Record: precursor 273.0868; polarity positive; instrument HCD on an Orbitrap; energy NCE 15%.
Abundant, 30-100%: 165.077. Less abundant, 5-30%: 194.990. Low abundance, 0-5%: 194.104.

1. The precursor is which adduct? [M+H]+
2. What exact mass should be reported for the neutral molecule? 272.0789
3. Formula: C9H13ClN6O2
4. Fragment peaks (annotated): 165.077 C7H9N4O+
5. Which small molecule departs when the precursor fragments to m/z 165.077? C2H5ClN2O
6. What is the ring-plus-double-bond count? 6
7. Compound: Nimustine
8. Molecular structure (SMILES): c1(N)nc(C)ncc1CNC(=O)N(CCCl)N=O
